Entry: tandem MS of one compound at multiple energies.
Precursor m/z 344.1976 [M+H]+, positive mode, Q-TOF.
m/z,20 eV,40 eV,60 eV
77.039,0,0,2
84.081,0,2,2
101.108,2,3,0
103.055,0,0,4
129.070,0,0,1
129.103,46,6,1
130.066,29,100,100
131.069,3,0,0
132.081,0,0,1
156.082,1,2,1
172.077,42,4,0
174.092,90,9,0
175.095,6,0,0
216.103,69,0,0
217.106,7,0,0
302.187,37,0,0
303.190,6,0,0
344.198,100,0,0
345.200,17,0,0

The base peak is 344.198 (C19H26N3O3+) when the collision energy is low and 130.066 (C9H8N+) when it is high.
Which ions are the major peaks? 302.187 C17H24N3O2+; 216.103 C13H14NO2+; 174.092 C11H12NO+; 172.077 C11H10NO+; 130.066 C9H8N+; 129.103 C6H13N2O+
Elemental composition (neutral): C19H25N3O3
Which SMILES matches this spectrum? CC(=O)N1CC(CCC(=O)N2CC(=O)NCC2(C)C)c2ccccc21
